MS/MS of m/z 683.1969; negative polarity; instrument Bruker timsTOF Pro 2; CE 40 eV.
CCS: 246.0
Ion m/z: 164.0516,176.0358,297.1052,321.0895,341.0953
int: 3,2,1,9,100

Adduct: [2M-H]-
Formula: C18H15FN2O4
Smiles: O=C1CC(C(=O)NCc2cccc(C(=O)O)c2)c2ccc(F)cc2N1
